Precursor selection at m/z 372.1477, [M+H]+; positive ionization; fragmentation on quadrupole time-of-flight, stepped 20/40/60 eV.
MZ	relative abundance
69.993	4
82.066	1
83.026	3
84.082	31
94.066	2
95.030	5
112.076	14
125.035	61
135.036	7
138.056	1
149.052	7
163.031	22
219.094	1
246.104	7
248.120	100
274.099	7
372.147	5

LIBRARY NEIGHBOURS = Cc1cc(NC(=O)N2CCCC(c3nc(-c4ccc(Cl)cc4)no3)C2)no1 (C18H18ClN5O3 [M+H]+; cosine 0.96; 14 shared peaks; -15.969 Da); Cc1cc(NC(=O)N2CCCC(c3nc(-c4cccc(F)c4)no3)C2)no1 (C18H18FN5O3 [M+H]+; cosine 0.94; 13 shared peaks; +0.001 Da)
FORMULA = C18H18FN5O3
PRECURSOR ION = C18H19FN5O3+
FRAGMENTS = 248.120 C13H15FN3O+; 163.031 C8H4FN2O+; 125.035 C5H5N2O2+; 112.076 C6H10NO+; 84.082 C5H10N+
DIAGNOSTIC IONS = 84.082 = tetrahydropyridinium (piperidine type)
RDBE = 12
SMILES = Cc1cc(NC(=O)N2CCCC(c3nc(-c4ccc(F)cc4)no3)C2)no1
